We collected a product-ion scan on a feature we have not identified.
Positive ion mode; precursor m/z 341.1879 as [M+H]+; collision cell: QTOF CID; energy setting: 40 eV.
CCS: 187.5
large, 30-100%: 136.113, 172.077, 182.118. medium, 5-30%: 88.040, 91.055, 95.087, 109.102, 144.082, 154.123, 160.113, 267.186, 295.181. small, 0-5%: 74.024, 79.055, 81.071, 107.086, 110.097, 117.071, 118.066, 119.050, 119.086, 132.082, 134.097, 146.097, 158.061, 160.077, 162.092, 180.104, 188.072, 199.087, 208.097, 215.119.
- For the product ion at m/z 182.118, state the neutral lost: C10H9NO
- What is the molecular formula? C20H24N2O3
- What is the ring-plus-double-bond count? 10
- SMILES: Cc1ccc(-c2cc(CN3C(C(=O)O)CC4CCCCC43)on2)cc1
